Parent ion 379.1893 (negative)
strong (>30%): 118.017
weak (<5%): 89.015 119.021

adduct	[M-H]-
candidate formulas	C17H33O7P (+0.5 ppm), C20H24N6O2 (+1.3 ppm), C16H29F5O4 (-5.3 ppm); 64 CHNOPSFCl formulas within 10 ppm
formula	C20H24N6O2
fragments	89.015 C5HN2-
smiles	CCc1noc2ncc(C(=O)NCc3ccnc(N4CCN(C)CC4)c3)cc12
name	3-ethyl-N-{[2-(4-methylpiperazin-1-yl)pyridin-4-yl]methyl}-[1,2]oxazolo[5,4-b]pyridine-5-carboxamide
instrument	Bruker timsTOF Pro 2
collision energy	60 eV
ccs	204.1
